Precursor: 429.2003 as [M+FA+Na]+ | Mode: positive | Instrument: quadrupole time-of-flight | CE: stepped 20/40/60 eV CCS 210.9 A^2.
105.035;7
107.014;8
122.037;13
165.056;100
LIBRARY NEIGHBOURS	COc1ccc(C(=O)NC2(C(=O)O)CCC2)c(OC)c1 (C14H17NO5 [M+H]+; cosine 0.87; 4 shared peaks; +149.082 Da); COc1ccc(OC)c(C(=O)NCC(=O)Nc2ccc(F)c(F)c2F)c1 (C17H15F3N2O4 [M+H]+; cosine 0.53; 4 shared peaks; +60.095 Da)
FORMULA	C20H28N2O4
PRECURSOR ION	C21H30N2NaO6+
FRAGMENTS	165.056 C9H9O3+, 122.037 C7H6O2+, 105.035 C7H5O+
DIAGNOSTIC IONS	105.035 = benzoyl
GROUPS	amide, methoxy, benzene ring, piperidine
SMILES	COc1cc(C(=O)N2CCC(NC(=O)C(C)C3CC3)CC2)ccc1OC
